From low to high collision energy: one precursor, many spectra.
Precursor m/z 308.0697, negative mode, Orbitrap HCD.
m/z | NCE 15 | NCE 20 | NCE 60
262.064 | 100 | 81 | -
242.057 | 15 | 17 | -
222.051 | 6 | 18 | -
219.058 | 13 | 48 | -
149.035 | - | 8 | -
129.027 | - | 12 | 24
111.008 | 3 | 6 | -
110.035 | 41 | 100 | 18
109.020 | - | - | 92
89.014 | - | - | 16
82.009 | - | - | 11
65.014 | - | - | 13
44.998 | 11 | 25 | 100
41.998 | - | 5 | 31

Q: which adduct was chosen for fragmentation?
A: [M+HCOO]-
Q: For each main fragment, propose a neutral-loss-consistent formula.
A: 262.064 C9H10F2N3O4-; 242.057 C9H9FN3O4-; 222.051 C9H8N3O4-; 219.058 C8H9F2N2O3-; 129.027 C5H3F2N2-; 110.035 C4H4N3O-; 89.014 C5HN2-; 65.014 C3HN2-
Q: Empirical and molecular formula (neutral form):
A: C9H11F2N3O4
Q: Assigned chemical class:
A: Nucleosides, nucleotides, and analogues > Pyrimidine nucleosides > Pyrimidine 2-deoxyribonucleosides
Q: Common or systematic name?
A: gemcitabine
Q: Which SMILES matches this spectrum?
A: Nc1ccn(C2OC(CO)C(O)C2(F)F)c(=O)n1
Q: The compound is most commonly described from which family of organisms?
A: Trichocomaceae
